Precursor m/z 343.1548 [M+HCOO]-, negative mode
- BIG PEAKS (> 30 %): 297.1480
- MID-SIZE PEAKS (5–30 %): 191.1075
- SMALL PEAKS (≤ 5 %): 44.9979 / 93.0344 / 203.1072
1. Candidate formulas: C9H20F2N6O3 (+0.3 ppm), C19H22O3 (-1.0 ppm), C10H24FN4O3P (-1.4 ppm), C14H25F3OS (-4.1 ppm), C12H19FN6O2 (+4.2 ppm); 15 CHNOPSFCl formulas within 5 ppm
2. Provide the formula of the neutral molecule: C19H22O3
3. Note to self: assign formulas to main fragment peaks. 191.1075 C12H15O2-
4. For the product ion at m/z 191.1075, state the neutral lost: C8H8O3
5. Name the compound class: Phenylpropanoids and polyketides > Diarylheptanoids > Linear diarylheptanoids
6. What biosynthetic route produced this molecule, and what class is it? Shikimates and Phenylpropanoids; Diarylheptanoids; Linear diarylheptanoids
7. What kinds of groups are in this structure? ketone, phenol, benzene ring
8. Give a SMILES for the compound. O=C(CCCCc1ccc(O)cc1)CCc1ccc(O)cc1
9. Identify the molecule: Acerogenin G
10. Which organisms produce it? Parthenocissus tricuspidata, Curcuma kwangsiensis, among others
11. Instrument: Orbitrap ID-X
12. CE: NCE 20
